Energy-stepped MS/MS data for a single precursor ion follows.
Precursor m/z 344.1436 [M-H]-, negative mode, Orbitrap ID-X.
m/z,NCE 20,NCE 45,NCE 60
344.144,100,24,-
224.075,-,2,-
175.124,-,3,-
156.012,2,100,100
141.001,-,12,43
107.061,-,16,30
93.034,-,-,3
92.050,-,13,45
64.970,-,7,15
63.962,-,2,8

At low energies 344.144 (C18H22N3O2S-) dominates the spectrum; 156.012 (C6H6NO2S-) does so at high energies.
1. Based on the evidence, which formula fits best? C18H23N3O2S
2. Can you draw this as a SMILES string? C1CN(c2ccnc(C)c2)CCC1CNS(=O)(=O)c1ccccc1
